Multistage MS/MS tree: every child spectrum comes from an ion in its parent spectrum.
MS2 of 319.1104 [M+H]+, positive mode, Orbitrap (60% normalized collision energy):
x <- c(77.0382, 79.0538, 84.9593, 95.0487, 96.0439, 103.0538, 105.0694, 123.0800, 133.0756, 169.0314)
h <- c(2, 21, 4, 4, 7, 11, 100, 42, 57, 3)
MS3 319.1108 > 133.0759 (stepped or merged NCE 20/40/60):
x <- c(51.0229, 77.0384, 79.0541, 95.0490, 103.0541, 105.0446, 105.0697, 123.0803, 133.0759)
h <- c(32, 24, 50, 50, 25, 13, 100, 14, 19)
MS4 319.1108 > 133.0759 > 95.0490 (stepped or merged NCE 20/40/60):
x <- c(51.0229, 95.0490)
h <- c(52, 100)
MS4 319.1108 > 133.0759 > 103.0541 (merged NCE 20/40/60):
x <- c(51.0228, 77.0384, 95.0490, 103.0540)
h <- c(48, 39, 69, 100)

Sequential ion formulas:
C16H19N2O3S+ -(C8H10O3S)-> C8H9N2+ -(H2N2)-> C8H7+
What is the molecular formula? C16H18N2O3S. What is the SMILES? Cc1ccc(S(=O)(=O)N2CC(Oc3cccnc3)C2)cc1C.
